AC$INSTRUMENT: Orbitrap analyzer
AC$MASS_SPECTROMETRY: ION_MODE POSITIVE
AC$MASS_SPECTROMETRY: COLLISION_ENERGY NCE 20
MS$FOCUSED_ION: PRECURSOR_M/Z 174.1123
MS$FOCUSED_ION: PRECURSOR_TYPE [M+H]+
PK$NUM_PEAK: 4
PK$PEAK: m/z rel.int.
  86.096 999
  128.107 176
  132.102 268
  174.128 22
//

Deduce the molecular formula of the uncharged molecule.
C8H15NO3
Diagnostic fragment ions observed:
86.096 = leucine/isoleucine immonium
Compute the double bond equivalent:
2
Compound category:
Amino acids, peptides, and analogues
What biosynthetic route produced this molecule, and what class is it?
Amino acids and Peptides > Small peptides
Substructure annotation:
carboxylic acid, amide
Annotation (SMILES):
CC(=O)NC(CC(C)C)C(=O)O
Any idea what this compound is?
N-Acetyl-L-leucine
Where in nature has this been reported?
Phaseolus vulgaris, Mus musculus
